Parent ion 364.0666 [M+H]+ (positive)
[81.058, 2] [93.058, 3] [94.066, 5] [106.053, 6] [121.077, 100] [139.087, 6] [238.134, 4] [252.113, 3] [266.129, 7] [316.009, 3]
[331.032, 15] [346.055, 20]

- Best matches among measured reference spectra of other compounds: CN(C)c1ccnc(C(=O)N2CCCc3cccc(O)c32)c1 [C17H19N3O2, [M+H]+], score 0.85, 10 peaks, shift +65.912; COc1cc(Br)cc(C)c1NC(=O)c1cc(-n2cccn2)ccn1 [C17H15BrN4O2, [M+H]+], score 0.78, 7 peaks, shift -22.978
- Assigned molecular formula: C16H18BrN3O2
- Which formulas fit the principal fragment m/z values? 346.055 C16H17BrN3O+; 331.032 C15H14BrN3O+; 121.077 C7H9N2+
- Which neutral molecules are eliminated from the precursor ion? H2O (water) to 346.055
- Molecule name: N-(4-bromo-2-methoxy-6-methylphenyl)-4-(dimethylamino)pyridine-2-carboxamide
- SMILES: c1(Br)cc(C)c(NC(=O)c2cc(N(C)C)ccn2)c(OC)c1
- Which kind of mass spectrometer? Bruker timsTOF Pro 2
- Energy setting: 40 eV
- Collision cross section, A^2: 174.3
